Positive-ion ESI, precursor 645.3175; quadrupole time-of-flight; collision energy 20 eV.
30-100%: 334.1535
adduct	[2M+Na]+
formula	C18H21N3O2
fragments	334.1535 C18H21N3NaO2+
